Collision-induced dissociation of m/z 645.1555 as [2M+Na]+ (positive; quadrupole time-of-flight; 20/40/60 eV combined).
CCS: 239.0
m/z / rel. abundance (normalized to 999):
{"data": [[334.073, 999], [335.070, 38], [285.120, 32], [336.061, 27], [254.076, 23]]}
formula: C14H17NO5S
smiles: CCS(=O)(=O)c1cccc(C(=O)NC2CC(C(=O)O)C2)c1
